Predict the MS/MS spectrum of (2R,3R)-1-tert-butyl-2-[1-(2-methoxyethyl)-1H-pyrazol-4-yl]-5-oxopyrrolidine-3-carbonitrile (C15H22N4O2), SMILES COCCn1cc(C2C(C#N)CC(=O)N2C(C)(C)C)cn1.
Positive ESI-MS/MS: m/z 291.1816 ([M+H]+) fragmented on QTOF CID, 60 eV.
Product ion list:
mz: [95.061,109.040,105.045,82.029,96.056,81.045,131.061,104.049,122.071,78.034,68.050,69.045,132.055,77.039,154.097,158.072,90.034,107.060,117.044,157.063]
intensity: [100,84,48,43,42,38,34,25,22,21,21,20,17,12,12,11,10,9,8,8]
CCS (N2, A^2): 176.7
